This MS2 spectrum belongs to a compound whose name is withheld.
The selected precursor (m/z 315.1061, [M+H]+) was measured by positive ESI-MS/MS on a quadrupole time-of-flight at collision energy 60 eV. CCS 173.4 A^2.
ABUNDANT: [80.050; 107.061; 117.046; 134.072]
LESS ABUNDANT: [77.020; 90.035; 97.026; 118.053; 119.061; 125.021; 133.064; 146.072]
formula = C13H13F3N4O2
smiles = FC(F)(F)CCC(=O)NCC(=O)Nc1ccc2c[nH]nc2c1
